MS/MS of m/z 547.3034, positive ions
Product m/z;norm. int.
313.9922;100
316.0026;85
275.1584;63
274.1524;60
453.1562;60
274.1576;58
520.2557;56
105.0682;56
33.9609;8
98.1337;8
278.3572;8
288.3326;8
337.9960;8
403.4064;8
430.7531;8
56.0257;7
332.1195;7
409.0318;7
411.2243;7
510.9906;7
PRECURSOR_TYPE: [2M+H]+. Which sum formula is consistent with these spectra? C15H19N3O2. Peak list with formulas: 105.0682 C8H9+. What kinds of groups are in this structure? benzene ring. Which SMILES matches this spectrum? Cc1nnc(COc2ccc(OCC3CC3)cc2)n1C. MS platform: Bruker timsTOF Pro 2. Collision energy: 20/40/60 eV combined. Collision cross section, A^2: 230.9.
